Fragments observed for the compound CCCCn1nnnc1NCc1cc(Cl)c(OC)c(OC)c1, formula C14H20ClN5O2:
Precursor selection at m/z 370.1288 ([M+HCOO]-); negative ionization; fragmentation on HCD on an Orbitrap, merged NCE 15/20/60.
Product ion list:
42.0092:357 44.9977:202 324.1234:999
